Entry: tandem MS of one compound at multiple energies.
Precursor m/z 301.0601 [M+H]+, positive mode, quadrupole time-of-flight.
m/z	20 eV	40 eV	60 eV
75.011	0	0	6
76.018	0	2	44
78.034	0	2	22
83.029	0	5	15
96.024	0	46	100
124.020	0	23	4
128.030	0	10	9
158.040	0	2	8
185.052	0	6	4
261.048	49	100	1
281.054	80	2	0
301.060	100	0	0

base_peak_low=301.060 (C13H9F4N2O2+); base_peak_high=96.024 (C5H3FN+)
{"formula": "C13H8F4N2O2", "smiles": "O=C(Nc1ccc(O)cc1F)c1cccnc1C(F)(F)F"}
